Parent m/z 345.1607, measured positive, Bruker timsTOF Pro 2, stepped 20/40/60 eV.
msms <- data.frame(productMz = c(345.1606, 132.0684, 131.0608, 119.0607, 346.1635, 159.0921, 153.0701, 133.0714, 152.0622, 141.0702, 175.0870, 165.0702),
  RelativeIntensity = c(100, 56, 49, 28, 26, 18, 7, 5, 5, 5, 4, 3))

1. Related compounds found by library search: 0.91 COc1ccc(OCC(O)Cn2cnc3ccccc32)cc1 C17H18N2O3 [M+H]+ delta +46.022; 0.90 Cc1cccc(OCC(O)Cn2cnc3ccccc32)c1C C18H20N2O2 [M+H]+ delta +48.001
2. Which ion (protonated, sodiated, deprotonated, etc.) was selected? [M+H]+
3. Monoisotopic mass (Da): 344.1525
4. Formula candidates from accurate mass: C22H20N2O2 (+2.7 ppm), C13H26ClFN2O5 (+5.8 ppm), C17H20F4N2O (+6.5 ppm); 64 CHNOPSFCl formulas within 10 ppm
5. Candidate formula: C22H20N2O2
6. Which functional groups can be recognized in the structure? alcohol; benzene ring; imidazole
7. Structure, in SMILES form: OC(COc1ccc(-c2ccccc2)cc1)Cn1cnc2ccccc21
8. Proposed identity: 1-(1H-1,3-benzodiazol-1-yl)-3-{[1,1'-biphenyl]-4-yloxy}propan-2-ol
